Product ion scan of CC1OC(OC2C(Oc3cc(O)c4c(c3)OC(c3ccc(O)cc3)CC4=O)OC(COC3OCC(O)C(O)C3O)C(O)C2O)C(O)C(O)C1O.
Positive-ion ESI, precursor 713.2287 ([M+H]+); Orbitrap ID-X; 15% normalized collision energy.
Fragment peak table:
273.0760	100
129.0543	11
147.0650	7
315.0870	7
387.1080	7
85.0280	6
435.1298	5
405.1185	5
279.1076	5
417.1194	5
369.0972	4
225.0758	4
243.0864	3
115.0387	2
419.1337	2
309.1185	2
